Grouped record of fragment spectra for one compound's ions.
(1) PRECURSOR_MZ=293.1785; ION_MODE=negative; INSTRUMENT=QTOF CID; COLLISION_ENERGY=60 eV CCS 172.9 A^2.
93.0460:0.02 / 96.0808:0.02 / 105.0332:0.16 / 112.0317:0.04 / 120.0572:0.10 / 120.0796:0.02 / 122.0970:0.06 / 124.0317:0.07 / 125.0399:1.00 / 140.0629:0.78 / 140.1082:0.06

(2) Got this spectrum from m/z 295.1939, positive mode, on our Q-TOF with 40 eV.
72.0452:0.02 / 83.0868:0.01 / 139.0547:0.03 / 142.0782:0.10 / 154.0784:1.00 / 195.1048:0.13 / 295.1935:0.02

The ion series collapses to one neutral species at 294.1858 from 293.1785 as [M-H]-; 294.1866 from 295.1939 as [M+H]+.
formula: C15H23FN4O
fragments: from the [M-H]- precursor, 140.1082 C8H14NO-; 140.0629 C6H7FN3-; 124.0317 C5H3FN3-; 122.0970 C8H12N-; 120.0572 C6H6N3-
smiles: O=C(CCNc1ncnc(CC)c1F)NC1CCCCC1
